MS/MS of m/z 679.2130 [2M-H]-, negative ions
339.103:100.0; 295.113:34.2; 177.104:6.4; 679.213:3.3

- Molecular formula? C15H20N2O5S
- Formula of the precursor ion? C30H39N4O10S2-
- In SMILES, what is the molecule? C(CCC)N(C(=O)c1ccc(C(=O)O)nc1)C1CCS(=O)(=O)C1
- Which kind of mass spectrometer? Bruker timsTOF Pro 2
- Which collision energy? 20/40/60 eV combined
- CCS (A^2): 249.6
